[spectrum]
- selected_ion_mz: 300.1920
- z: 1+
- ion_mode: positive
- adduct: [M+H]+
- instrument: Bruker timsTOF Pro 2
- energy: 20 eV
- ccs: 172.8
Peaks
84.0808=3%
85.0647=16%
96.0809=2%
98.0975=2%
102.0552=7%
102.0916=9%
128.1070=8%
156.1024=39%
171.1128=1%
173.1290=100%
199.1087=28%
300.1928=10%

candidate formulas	C14H25N3O4 (+0.7 ppm), C12H27F2N3OS (+1.4 ppm), C17H24F3N (-4.5 ppm), C12H22FN7O (-7.6 ppm), C12H24F3N3O2 (+8.9 ppm); 15 CHNOPSFCl formulas within 10 ppm
formula	C14H25N3O4
smiles	COCC(=O)N1CCC(NC(=O)NC2CC(OC)C2)CC1
name	1-[1-(2-methoxyacetyl)piperidin-4-yl]-3-[(1r,3r)-3-methoxycyclobutyl]urea
